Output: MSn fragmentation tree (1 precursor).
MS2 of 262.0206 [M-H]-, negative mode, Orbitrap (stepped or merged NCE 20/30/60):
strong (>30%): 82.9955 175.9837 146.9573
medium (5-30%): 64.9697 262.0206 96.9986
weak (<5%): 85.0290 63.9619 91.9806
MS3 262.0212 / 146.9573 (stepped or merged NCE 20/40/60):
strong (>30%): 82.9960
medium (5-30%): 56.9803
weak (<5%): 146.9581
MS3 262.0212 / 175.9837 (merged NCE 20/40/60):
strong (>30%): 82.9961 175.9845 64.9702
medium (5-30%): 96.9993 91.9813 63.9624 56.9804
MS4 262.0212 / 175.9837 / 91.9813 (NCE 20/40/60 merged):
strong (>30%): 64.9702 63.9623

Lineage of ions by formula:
C9H12NO4S2-, minus C5H9NO2 gives C4H3O2S2-
C9H12NO4S2-, minus C4H6O2 gives C5H6NO2S2-, minus C4H4S gives CH2NO2S-
Q: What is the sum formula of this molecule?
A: C9H13NO4S2
Q: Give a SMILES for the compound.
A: CN(C(C)(C)C(=O)O)S(=O)(=O)c1cccs1
